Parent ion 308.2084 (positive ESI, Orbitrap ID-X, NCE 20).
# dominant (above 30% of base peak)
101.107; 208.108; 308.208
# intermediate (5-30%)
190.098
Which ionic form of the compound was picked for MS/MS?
[M+H]+
Candidate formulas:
C15H25N5O2 (+1.0 ppm), C15H33NOS2 (+2.5 ppm), C12H26FN5O3 (-2.7 ppm), C10H26ClN9 (+3.8 ppm), C13H30N3O3P (-4.4 ppm); 6 CHNOPSFCl formulas within 5 ppm
What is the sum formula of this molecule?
C15H25N5O2
Label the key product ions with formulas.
208.108 C10H14N3O2+, 190.098 C10H12N3O+, 101.107 C5H13N2+
Give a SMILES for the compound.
COc1nccc(C(=O)NCC(C)(C)N2CCN(C)CC2)n1
